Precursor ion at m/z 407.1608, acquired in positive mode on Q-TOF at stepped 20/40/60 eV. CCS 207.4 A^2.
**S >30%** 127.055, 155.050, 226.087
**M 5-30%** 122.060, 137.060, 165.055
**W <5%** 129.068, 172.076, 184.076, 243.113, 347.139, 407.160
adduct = [M+H]+
formula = C23H22N2O5
groups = ester, amide, phenol, methoxy, benzene ring
smiles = COC(=O)C(NC(=O)CCNC(=O)c1ccc2ccccc2c1)c1ccc(O)cc1
